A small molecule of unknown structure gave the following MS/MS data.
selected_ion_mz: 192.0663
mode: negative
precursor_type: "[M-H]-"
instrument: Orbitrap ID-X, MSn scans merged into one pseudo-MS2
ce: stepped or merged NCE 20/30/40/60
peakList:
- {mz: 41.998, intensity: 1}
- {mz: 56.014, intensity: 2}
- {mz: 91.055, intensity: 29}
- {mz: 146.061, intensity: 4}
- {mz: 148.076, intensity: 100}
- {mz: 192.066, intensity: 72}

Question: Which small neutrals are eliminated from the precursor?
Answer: CO2 (carbon dioxide) to 148.076; CH2O2 (formic acid (or H2O + CO)) to 146.061
Question: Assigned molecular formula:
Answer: C10H11NO3
Question: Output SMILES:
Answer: Cc1ccc(C(=O)NCC(=O)O)cc1
Question: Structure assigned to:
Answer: 4-Methylhippuric acid
